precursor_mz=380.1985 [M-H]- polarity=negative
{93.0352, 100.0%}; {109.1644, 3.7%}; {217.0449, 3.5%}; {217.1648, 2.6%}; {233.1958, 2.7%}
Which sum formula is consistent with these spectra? C22H27N3O3. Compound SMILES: CNC(=O)CC1(CNC(=O)c2ccccc2Oc2cccnc2)CCCCC1. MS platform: Bruker timsTOF Pro 2. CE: 60 eV. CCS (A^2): 209.6.
